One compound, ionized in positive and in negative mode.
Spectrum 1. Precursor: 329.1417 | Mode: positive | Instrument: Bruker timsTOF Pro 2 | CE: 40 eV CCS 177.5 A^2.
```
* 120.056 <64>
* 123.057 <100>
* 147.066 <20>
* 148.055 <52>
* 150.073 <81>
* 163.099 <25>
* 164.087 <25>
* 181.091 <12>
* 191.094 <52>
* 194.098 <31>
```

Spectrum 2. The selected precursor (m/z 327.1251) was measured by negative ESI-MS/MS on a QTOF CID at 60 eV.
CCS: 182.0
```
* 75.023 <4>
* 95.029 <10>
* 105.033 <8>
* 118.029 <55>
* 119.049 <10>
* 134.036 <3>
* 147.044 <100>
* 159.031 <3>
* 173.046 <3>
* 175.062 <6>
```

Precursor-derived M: 328.1344 from 329.1417 as [M+H]+, 328.1324 from 327.1251 as [M-H]-.
formula: C17H17FN4O2
fragments: from the [M+H]+ precursor, 194.098 C11H13FNO+; 164.087 C10H11FN+; 150.073 C9H9FN+; 148.055 C9H7FN+; 147.066 C7H7N4+
smiles: O=c1cc(CN2CCOC(c3ccccc3F)C2)[nH]c2ccnn12
name: 5-{[2-(2-fluorophenyl)morpholin-4-yl]methyl}-4H,7H-pyrazolo[1,5-a]pyrimidin-7-one
